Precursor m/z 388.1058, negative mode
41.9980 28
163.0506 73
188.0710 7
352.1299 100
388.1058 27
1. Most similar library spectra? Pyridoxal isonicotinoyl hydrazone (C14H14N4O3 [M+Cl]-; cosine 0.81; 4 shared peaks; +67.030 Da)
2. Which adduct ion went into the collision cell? [M+Cl]-
3. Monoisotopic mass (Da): 353.1376
4. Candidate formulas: C11H23N5O6S (-1.4 ppm), C11H20F5N3O4 (-2.8 ppm), C19H19N3O4 (-3.3 ppm), C15H15N9O2 (+4.3 ppm); 34 CHNOPSFCl formulas within 5 ppm
5. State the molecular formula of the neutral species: C19H19N3O4
6. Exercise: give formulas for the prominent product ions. 352.1299 C19H18N3O4-; 188.0710 C11H10NO2-; 163.0506 C8H7N2O2-; 41.9980 CNO-
7. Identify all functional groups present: amide, lactam, methoxy, benzene ring
8. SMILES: COc1cccc(N2CC(NC(=O)c3cccc(C(N)=O)c3)CC2=O)c1
9. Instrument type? Orbitrap ID-X
10. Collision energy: NCE 20/30/60 merged
